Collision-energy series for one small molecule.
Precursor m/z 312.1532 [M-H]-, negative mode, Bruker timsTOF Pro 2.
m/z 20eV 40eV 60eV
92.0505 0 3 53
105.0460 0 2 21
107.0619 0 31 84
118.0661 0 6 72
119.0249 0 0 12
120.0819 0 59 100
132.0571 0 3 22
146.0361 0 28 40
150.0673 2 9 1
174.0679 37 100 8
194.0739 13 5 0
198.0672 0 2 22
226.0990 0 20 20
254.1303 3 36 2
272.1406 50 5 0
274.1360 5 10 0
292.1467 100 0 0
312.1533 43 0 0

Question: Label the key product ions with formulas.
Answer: 292.1467 C15H19FN3O2-; 274.1360 C15H17FN3O-; 272.1406 C15H18N3O2-; 254.1303 C15H16N3O-; 194.0739 C9H9FN3O-; 132.0571 C7H6N3-; 119.0249 C6H3N2O-; 107.0619 C6H7N2-
Question: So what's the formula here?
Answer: C15H21F2N3O2
Question: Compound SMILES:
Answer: O=C(NCC(F)(F)C1(O)CCCCC1)c1n[nH]c2c1CCC2
